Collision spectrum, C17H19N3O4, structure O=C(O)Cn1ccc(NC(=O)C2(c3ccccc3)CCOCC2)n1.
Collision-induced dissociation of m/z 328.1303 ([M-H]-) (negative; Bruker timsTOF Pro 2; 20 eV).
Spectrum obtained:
productMz: 328.1295; rel_int: 1.00; ion: C17H18N3O4- / productMz: 204.1029; rel_int: 0.85; ion: C12H14NO2- / productMz: 284.1396; rel_int: 0.14; ion: C16H18N3O2- / productMz: 161.0970; rel_int: 0.05; ion: C11H13O- / productMz: 229.0970; rel_int: 0.03
